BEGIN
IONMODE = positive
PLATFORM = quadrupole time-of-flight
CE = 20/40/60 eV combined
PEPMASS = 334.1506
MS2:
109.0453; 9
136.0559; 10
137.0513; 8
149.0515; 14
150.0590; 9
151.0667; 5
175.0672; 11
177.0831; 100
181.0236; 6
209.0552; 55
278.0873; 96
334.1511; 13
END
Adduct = [M+H]+
Formula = C16H20FN5S
Name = 2-{[(4-tert-butyl-4H-1,2,4-triazol-3-yl)sulfanyl]methyl}-1-ethyl-4-fluoro-1H-1,3-benzodiazole
Smiles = CCn1c(CSc2nncn2C(C)(C)C)nc2c(F)cccc21
